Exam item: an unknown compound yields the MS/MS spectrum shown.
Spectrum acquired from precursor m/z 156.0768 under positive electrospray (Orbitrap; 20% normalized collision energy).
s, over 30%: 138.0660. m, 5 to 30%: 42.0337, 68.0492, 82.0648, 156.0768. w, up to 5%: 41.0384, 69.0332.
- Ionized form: [M+H]+
- Monoisotopic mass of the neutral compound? 155.0695
- The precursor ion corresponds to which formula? C6H10N3O2+
- What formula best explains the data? C6H9N3O2
- Hydrogen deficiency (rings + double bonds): 4
- What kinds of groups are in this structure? carboxylic acid
- Translate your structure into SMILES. Cn1cc(CCC(=O)O)nn1
